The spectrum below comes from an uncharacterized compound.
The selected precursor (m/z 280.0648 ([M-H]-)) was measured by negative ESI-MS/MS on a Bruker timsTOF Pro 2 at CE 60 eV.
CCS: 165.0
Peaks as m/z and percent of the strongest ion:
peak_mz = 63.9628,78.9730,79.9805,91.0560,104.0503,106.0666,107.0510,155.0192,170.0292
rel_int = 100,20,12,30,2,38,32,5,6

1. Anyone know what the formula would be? C13H15NO4S
2. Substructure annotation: carboxylic acid; sulfonamide; benzene ring; alkyne
3. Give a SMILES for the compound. C#CCCC(NS(=O)(=O)c1ccc(C)cc1)C(=O)O
